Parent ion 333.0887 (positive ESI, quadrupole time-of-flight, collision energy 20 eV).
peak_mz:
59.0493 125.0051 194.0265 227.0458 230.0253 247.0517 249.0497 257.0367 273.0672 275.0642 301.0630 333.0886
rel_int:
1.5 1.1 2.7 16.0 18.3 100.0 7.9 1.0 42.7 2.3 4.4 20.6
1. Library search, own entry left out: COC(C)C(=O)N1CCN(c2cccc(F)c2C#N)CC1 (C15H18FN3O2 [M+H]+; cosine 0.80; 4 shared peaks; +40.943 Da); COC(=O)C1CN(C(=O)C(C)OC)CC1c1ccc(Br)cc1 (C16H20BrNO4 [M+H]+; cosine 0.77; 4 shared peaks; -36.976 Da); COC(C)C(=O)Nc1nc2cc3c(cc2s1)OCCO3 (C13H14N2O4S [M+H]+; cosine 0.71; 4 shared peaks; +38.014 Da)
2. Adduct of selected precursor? [M+H]+
3. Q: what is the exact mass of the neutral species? 332.0806
4. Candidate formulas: C14H15F3N2O2S (+2.4 ppm), C15H18ClFO5 (-3.8 ppm), C19H13ClN4 (-4.4 ppm), C10H14FN6O4P (+4.8 ppm), C14H13ClN6O2 (+7.7 ppm); 94 CHNOPSFCl formulas within 10 ppm
5. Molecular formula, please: C14H15F3N2O2S
6. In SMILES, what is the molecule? COC(C)C(=O)Nc1cc(C(F)(F)F)ccc1SCCC#N
